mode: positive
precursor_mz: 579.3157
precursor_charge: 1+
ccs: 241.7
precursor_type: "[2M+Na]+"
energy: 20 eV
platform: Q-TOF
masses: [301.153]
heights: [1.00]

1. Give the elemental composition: C15H22N2O3
2. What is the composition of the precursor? C30H44N4NaO6+
3. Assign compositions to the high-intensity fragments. 301.153 C15H22N2NaO3+
